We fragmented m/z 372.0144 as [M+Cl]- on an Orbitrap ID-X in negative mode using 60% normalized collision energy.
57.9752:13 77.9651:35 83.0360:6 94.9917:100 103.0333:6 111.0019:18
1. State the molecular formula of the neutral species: C8H15N7O2S3
2. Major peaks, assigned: 111.0019 C4H3N2S-, 103.0333 C3H7N2S-, 77.9651 NO2S-
3. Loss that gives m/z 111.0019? C4H12ClN5O2S2
4. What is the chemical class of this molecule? Thiazoles
5. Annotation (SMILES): NC(N)=Nc1nc(CSCCC(N)=NS(N)(=O)=O)cs1
6. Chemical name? famotidine
